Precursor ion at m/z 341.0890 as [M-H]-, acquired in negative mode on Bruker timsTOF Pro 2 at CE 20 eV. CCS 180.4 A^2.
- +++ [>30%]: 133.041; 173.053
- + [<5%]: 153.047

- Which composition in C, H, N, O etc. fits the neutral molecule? C14H16F2N4O2S
- Enter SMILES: CC(CNC(=O)Nc1cccc(OCC(F)F)n1)c1nccs1
